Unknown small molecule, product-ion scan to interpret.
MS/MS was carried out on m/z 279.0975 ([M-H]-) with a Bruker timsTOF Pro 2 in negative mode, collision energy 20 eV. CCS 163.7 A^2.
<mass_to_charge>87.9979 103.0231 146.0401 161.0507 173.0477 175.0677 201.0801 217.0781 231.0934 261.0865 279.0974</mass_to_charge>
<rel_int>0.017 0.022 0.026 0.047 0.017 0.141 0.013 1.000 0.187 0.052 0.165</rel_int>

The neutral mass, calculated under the [M-H]- assumption, is 279.0975 + 1.0073 = 280.1048 Da.
The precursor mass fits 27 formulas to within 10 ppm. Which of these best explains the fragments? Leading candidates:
C14H17FN2OS +0.8 ppm, 98%
C9H20N4O2S2 +7.2 ppm, 99%
C14H14F2N2O2 +8.7 ppm, 100%
C14H17FN2OS and C14H14F2N2O2 tie on the fragments. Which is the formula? C14H17FN2OS (+0.8 ppm, RDBE 7).
Sub-formulas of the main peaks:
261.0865 C14H14FN2S-, loss of water (H2O)
231.0934 C13H12FN2O-, loss of methanethiol (CH4S)
217.0781 C12H10FN2O-, loss of C2H6S
175.0677 C10H8FN2-, loss of C4H8OS
161.0507 C9H6FN2-, loss of C5H10OS
Hence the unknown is CSCC(C)(O)CNc1ccc2ccc(F)cc2n1, corresponding to C14H17FN2OS.
Alternative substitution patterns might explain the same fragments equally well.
